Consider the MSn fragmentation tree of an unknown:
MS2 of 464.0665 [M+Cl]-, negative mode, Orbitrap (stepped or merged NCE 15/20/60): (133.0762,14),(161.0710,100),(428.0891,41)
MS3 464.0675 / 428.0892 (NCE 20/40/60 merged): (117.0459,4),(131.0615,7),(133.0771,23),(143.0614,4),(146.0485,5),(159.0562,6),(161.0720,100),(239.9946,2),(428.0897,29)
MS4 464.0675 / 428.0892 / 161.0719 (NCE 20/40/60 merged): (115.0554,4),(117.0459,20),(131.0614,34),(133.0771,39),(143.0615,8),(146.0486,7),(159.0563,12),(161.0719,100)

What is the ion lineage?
C18H18ClF3N3O4S-, minus ClH gives C18H17F3N3O4S-, minus C9H8F3NO3S gives C9H9N2O-
Q: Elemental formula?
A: C18H18F3N3O4S
Q: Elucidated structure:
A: Cc1nn(CCNS(=O)(=O)c2ccc(OC(F)(F)F)cc2)c(C)c1-c1ccco1
